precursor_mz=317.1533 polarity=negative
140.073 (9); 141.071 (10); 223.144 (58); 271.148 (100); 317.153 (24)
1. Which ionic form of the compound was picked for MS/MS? [M+HCOO]-
2. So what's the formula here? C13H24N2O2S
3. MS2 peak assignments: 271.148 C13H23N2O2S-, 223.144 C12H19N2O2-, 140.073 C7H10NO2-
4. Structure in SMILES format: CSC1CCC(NC(=O)NC2CCCCC2O)C1
5. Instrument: Bruker timsTOF Pro 2
6. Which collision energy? 20 eV
7. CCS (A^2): 179.4
